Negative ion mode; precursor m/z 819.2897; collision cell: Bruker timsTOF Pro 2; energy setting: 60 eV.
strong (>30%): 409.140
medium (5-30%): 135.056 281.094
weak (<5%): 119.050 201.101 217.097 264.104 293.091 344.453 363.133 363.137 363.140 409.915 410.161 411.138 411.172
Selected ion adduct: [2M-H]-. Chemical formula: C22H22N2O6. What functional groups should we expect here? carboxylic acid; amide; alcohol; benzene ring; piperidine. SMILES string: O=C(Nc1cccc(C(=O)N2CCC(O)(C(=O)O)CC2)c1)C1Cc2ccccc2O1.
